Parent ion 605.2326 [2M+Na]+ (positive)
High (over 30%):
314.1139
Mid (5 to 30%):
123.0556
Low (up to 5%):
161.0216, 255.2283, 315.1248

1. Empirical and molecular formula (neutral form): C14H17N3O4
2. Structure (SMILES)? CCn1cc(C(=O)N(C)Cc2cc(C(=O)O)c(C)o2)cn1
3. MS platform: Bruker timsTOF Pro 2
4. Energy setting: stepped 20/40 eV
